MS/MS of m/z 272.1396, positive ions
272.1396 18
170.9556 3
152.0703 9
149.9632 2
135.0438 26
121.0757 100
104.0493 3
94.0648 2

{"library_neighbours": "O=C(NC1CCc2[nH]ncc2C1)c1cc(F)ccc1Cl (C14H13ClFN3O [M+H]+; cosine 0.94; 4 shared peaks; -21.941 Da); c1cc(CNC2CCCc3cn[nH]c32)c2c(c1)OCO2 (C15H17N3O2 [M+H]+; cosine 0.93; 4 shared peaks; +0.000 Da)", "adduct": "[M+H]+", "formula": "C15H17N3O2", "fragments": "152.0703 C8H10NO2+, 135.0438 C8H7O2+, 121.0757 C7H9N2+", "diagnostic_ions": "135.0438 = methylenedioxybenzyl or methoxybenzoyl", "smiles": "COc1cccc(C(=O)NC2CCc3nc[nH]c3C2)c1", "instrument": "Orbitrap ID-X", "collision_energy": "30% (normalized)"}
